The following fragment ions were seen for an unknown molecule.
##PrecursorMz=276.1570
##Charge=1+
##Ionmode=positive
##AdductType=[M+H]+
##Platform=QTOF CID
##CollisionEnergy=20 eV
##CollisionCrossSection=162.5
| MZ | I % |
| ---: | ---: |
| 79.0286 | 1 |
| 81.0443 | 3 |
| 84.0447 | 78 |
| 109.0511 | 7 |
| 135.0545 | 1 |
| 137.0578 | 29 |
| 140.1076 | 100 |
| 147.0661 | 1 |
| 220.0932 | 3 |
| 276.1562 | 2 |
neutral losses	C4H8 (butene) to 220.0932
formula	C12H17N7O
smiles	CC(C)(C)N1CC(Nc2ccc3nnnn3n2)CC1=O
